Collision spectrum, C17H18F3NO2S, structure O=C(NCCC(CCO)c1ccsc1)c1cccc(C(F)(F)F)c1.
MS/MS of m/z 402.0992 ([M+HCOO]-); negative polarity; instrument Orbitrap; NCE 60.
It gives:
mz,intensity
41.9980,541
44.9976,999
125.0419,26
145.0262,731
188.0317,167
189.0155,37
